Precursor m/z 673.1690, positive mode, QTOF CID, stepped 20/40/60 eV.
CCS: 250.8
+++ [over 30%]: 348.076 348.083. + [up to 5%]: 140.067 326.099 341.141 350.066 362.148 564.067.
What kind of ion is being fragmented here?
[2M+Na]+
Provide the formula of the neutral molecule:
C17H15N3O2S
